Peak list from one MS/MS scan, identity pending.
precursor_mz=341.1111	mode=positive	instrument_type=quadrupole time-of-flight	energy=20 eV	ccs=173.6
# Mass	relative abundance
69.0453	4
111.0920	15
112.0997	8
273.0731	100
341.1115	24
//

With [M+H]+ as the ion type, we get M = 341.1111 - 1.0073 = 340.1038.
Mass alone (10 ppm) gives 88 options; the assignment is C14H20N4O2S2, error +3.1 ppm, RDBE 7.
Fragment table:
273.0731 C11H17N2O2S2+, loss of C3H4N2
112.0997 C6H12N2+, loss of C8H9N2O2S2
111.0920 C6H11N2+, loss of C8H10N2O2S2
69.0453 C3H5N2+, loss of C11H16N2O2S2
The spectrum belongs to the C14H20N4O2S2 compound c1c[nH]c(C2CN(S(=O)(=O)c3ccc(C)s3)CCN2CC)n1.
